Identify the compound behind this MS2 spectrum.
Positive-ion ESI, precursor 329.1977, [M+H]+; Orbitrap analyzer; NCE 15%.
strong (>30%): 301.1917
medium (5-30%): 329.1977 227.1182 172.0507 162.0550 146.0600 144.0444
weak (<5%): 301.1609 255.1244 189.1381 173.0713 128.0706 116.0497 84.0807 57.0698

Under [M+H]+, neutral M equals 329.1977 - 1.0073 = 328.1904 Da.
Mass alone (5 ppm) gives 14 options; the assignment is C18H24N4O2, error +1.5 ppm, RDBE 9.
Fragments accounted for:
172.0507 C9H6N3O+, loss of C9H19NO
146.0600 C9H8NO+, loss of C9H17N3O
144.0444 C9H6NO+, loss of C9H19N3O
Match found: C18H24N4O2 / CC(C)COC1CCN(C(=O)c2ccccc2-n2ccnn2)CC1
Closely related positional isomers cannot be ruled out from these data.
